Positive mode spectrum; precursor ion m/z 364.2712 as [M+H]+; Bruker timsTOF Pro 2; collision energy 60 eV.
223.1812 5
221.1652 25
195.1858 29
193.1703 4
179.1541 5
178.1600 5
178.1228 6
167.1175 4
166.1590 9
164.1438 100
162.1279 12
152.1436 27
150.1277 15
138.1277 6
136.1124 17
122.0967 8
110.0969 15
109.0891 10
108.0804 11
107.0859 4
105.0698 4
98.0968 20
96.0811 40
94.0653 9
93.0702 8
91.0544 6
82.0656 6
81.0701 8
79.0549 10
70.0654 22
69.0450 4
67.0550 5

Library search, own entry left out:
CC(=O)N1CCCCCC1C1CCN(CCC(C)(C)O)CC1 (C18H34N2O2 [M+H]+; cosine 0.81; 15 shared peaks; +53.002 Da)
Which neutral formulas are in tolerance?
C19H33N5O2 (+1.4 ppm), C19H41NOS2 (+2.7 ppm), C17H32F3N5 (+8.1 ppm), C14H31F2N9 (-8.6 ppm), C19H38FNO2S (+8.8 ppm); 12 CHNOPSFCl formulas within 10 ppm
From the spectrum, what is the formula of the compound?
C19H33N5O2
Structure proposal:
Cc1noc(CN2CCC(C3CCCCCN3C(=O)NC(C)C)CC2)n1
